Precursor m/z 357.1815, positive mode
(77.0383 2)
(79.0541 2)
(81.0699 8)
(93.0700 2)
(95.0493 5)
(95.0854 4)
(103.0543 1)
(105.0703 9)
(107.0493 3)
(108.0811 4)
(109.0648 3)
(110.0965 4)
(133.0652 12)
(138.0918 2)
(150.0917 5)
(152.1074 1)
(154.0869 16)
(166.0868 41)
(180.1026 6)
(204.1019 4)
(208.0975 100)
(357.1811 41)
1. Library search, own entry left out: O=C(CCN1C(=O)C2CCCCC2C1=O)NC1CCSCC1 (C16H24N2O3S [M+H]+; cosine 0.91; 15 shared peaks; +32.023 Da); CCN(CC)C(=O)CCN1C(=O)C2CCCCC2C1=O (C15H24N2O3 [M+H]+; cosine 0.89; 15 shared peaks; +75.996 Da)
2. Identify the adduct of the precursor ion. [M+H]+
3. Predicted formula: C20H24N2O4
4. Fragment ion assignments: 208.0975 C11H14NO3+, 166.0868 C9H12NO2+, 154.0869 C8H12NO2+, 133.0652 C9H9O+, 105.0703 C8H9+
5. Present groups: amide; imide; benzene ring
6. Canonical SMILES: c12ccccc1OCC(NC(=O)CCN1C(=O)C3CCCCC3C1=O)C2
7. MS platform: Bruker timsTOF Pro 2
8. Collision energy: 20/40/60 eV combined
9. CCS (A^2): 191.6
